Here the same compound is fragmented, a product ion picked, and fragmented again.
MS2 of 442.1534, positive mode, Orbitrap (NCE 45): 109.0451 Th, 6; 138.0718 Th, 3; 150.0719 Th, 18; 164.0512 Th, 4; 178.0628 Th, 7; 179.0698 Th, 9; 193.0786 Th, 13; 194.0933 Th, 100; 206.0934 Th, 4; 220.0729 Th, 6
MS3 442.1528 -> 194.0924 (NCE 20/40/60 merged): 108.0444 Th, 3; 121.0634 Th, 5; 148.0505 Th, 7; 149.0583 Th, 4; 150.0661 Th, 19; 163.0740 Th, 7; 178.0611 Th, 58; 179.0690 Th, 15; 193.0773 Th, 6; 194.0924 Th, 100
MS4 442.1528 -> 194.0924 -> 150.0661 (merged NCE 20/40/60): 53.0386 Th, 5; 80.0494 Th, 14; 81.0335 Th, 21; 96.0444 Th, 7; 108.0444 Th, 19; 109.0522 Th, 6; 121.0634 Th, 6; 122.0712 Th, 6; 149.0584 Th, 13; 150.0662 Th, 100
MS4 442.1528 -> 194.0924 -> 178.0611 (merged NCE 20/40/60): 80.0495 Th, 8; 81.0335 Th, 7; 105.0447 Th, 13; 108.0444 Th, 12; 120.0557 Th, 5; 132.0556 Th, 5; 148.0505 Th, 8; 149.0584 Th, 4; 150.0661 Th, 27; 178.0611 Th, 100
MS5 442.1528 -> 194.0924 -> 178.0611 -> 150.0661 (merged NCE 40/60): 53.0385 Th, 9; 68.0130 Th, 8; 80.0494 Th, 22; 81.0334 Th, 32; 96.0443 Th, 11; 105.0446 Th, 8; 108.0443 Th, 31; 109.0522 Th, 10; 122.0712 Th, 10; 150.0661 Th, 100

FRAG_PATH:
C21H21FN5O5+ -(C12H9FN2O3)-> C9H12N3O2+ -(C2H4O)-> C7H8N3O+
C21H21FN5O5+ -(C12H9FN2O3)-> C9H12N3O2+ -(CH4)-> C8H8N3O2+ -(CO)-> C7H8N3O+
Question: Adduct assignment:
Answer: [M+H]+
Question: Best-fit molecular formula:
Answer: C21H20FN5O5
Question: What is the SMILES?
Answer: COc1cc2nc(NC(=O)CN3C(=O)NC(C)(c4ccc(F)cc4)C3=O)[nH]c2cc1OC
